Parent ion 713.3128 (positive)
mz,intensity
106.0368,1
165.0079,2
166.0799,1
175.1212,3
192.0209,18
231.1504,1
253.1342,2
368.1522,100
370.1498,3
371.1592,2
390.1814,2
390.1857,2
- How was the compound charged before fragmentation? [2M+Na]+
- What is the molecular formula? C17H23N5OS
- Major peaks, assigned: 368.1522 C17H23N5NaOS+; 192.0209 C6H7N3NaOS+
- Report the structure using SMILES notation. CC(Sc1nncn1C)C(=O)Nc1ccccc1N1CCCCC1
- Which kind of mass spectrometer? Bruker timsTOF Pro 2
- Which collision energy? 20/40/60 eV combined
- Collision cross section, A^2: 261.1
